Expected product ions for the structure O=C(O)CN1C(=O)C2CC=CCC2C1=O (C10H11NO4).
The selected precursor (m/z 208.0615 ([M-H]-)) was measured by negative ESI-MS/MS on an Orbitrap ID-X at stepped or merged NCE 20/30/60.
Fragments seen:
s (30-100%): 84.009, 146.061, 164.071
m (5-30%): 41.998, 208.061
w (0-5%): 96.009, 134.061, 136.076, 150.055
